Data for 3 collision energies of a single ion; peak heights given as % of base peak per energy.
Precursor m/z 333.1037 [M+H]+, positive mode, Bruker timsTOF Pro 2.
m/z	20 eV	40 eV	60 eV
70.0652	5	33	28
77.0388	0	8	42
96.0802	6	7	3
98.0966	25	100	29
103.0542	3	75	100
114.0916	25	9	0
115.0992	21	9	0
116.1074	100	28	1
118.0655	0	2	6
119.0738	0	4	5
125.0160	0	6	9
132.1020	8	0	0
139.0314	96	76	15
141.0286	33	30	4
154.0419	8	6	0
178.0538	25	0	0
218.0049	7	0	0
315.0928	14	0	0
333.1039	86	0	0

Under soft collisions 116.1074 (C6H14NO+) leads; under hard collisions 103.0542 (C8H7+) leads.
1. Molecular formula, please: C14H21ClN2O3S
2. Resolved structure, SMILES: CC1CN(S(=O)(=O)NCCc2cccc(Cl)c2)CC(C)O1
